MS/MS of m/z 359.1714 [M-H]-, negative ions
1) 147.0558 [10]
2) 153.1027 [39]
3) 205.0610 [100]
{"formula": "C18H24N4O4", "precursor_ion": "C18H23N4O4-", "groups": "amide, urea, benzene ring, pyrrolidine", "smiles": "NC(=O)COc1cccc(CNC(=O)N2CCCC2C(=O)NC2CC2)c1", "instrument": "Orbitrap ID-X", "collision_energy": "NCE 20"}
